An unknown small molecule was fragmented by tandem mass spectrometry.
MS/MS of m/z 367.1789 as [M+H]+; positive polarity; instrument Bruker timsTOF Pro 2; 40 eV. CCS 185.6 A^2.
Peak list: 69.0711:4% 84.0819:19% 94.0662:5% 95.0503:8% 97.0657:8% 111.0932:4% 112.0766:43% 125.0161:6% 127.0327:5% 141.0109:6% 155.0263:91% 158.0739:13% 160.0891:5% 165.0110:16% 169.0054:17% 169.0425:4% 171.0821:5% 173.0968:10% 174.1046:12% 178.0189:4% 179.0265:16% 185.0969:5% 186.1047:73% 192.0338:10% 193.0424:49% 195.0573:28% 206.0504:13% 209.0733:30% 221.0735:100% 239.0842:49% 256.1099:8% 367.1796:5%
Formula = C19H27ClN2O3
Name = 2-amino-N-{[4-(5-chloro-2-methoxyphenyl)oxan-4-yl]methyl}cyclopentane-1-carboxamide
Smiles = COc1ccc(Cl)cc1C1(CNC(=O)C2CCCC2N)CCOCC1
